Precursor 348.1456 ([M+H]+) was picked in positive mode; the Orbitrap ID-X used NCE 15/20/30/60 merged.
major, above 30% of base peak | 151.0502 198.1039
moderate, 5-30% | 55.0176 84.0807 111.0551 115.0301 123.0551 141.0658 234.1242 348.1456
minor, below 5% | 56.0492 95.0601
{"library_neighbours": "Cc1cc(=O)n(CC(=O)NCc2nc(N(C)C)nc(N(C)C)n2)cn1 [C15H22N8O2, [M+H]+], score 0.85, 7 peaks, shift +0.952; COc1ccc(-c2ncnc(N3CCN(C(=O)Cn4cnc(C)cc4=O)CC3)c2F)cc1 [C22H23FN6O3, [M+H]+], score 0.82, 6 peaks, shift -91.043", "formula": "C16H18FN5O3", "fragments": "234.1242 C12H16N3O2+, 198.1039 C9H13FN3O+, 151.0502 C7H7N2O2+, 123.0551 C6H7N2O+, 115.0301 C4H4FN2O+, 111.0551 C5H7N2O+, 84.0807 C5H10N+, 55.0176 C3H3O+", "diagnostic_ions": "84.0807 = tetrahydropyridinium (piperidine type)", "rdbe": "10", "groups": "amide, piperidine, pyrimidine, aryl fluoride", "smiles": "Cc1cc(=O)n(CC(=O)N2CCC(Oc3ncc(F)cn3)CC2)cn1"}
